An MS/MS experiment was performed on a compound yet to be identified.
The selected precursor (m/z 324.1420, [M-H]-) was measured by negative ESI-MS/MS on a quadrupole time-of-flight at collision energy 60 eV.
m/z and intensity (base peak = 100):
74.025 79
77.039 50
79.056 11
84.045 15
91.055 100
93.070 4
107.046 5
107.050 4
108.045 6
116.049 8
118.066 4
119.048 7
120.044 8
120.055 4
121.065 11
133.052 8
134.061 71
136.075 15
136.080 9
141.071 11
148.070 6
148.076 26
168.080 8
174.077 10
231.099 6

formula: C17H21F2NO3
smiles: O=C(O)CN(CCc1ccccc1)C(=O)C1CCC(F)(F)CC1
